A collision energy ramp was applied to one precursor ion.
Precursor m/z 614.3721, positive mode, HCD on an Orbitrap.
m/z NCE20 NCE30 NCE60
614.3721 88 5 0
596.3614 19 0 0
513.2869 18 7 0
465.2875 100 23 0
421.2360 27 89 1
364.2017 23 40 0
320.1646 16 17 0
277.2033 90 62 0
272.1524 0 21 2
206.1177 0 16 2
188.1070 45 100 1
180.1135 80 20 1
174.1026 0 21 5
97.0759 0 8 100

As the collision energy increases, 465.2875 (C27H37N4O3+) gives way to 97.0759 (C5H9N2+) as the dominant ion.
- Ionization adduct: [M+H]+
- What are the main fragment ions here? 596.3614 C36H46N5O3+, 513.2869 C31H37N4O3+, 465.2875 C27H37N4O3+, 364.2017 C22H26N3O2+, 320.1646 C21H22NO2+, 277.2033 C15H25N4O+, 206.1177 C12H16NO2+, 188.1070 C12H14NO+
- Which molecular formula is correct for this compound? C36H47N5O4
- Propose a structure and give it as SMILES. CC(C)(C)NC(=O)C1CN(Cc2cccnc2)CCN1CC(O)CC(Cc1ccccc1)C(=O)NC1c2ccccc2CC1O
- Molecule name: indinavir
